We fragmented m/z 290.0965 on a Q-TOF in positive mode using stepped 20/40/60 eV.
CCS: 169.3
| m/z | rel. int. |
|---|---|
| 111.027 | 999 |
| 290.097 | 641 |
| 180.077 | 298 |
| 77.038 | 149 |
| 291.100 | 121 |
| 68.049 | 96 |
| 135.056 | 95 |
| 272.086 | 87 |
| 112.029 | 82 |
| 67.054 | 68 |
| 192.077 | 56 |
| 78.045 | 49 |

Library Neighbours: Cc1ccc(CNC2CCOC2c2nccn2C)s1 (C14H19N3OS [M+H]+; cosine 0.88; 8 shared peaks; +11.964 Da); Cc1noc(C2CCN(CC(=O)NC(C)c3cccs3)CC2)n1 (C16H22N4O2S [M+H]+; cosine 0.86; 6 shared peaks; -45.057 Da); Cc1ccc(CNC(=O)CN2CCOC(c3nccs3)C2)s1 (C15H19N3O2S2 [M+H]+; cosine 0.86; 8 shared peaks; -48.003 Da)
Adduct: [M+H]+
Candidate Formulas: C6H17ClFN7OS (+1.5 ppm), C14H15N3O2S (+2.5 ppm), C9H21FNO4PS (-7.2 ppm); 38 CHNOPSFCl formulas within 10 ppm
Formula: C14H15N3O2S
Groups: amide, thiophene, pyrimidine
Smiles: O=C(NCCc1ccsc1)c1cc(=O)[nH]c(C2CC2)n1
Name: 2-cyclopropyl-6-oxo-N-[2-(thiophen-3-yl)ethyl]-1,6-dihydropyrimidine-4-carboxamide
